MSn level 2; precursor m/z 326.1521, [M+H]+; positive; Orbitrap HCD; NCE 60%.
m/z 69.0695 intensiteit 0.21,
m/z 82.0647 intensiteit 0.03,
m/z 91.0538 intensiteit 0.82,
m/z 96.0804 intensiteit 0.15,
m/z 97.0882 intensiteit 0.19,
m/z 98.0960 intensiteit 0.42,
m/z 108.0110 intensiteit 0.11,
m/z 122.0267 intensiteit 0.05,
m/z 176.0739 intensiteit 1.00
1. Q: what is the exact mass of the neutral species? 325.1460
2. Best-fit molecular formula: C15H23N3O3S
3. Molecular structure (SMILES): c1ccccc1CNC(=O)NCC1CCN(S(C)(=O)=O)CC1
